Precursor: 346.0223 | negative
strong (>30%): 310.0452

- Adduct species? [M+Cl]-
- Determine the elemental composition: C15H12ClF2NO2
- Known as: N-(5-chloro-2-methylphenyl)-4-(difluoromethoxy)benzamide
- Enter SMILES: Cc1ccc(Cl)cc1NC(=O)c1ccc(OC(F)F)cc1
- Instrument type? Orbitrap ID-X
- Collision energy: NCE 20
